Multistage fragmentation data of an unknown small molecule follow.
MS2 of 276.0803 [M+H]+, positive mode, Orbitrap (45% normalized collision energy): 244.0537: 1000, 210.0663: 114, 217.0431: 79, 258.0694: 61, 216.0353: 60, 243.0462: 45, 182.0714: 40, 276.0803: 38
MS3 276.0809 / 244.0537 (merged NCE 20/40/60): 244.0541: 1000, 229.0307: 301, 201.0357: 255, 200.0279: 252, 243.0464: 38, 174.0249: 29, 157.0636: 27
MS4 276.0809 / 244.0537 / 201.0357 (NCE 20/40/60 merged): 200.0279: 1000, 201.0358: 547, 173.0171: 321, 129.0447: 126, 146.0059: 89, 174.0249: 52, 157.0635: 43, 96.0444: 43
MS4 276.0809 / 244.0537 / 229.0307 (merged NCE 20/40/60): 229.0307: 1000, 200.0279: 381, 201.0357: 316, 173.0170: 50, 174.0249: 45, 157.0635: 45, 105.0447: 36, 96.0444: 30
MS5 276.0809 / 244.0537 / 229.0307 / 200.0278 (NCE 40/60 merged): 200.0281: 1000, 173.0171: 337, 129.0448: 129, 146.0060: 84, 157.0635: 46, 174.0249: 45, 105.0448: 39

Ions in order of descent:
C13H14N3O2S+, minus CH4O gives C12H10N3OS+, minus CH3 gives C11H7N3OS+, minus CHO gives C10H6N3S+
Proposed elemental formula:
C13H13N3O2S
What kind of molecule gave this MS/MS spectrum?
Bipyridines and oligopyridines
Identify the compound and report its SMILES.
COc1cc(-c2ccccn2)nc(C=NO)c1SC
Compound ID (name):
Collismycin A
Common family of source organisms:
Streptomycetaceae
